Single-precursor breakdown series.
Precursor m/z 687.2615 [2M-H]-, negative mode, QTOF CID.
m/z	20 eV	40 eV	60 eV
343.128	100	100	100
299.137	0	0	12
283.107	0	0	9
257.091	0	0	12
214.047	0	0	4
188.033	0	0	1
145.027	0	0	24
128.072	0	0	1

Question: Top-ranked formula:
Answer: C16H19F3N2O3
Question: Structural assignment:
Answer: C(CCC(=O)O)N1CCN(C(=O)c2ccc(C(F)(F)F)cc2)CC1
